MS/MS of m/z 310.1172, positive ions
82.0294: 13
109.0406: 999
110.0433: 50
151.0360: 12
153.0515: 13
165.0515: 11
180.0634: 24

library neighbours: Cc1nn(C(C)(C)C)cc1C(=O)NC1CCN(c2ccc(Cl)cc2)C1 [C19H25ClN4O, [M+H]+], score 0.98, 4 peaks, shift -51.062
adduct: [M+H]+
candidate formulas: C12H16ClN7O (-1.8 ppm), C15H14F3N3O (+3.3 ppm), C9H17ClFN7O2 (-5.5 ppm); 40 CHNOPSFCl formulas within 10 ppm
formula: C15H14F3N3O
smiles: Cn1cc(C(=O)N2CCC(F)(c3cc(F)cc(F)c3)C2)cn1
instrument: Bruker timsTOF Pro 2
collision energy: 40 eV
